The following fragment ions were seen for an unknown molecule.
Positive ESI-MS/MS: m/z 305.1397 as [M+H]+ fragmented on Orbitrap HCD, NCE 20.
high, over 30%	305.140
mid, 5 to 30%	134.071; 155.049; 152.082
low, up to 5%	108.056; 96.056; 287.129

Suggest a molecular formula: C18H16N4O
Resolved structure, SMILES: O=C(c1cccc2ccccc12)N1CC(Nc2ncccn2)C1
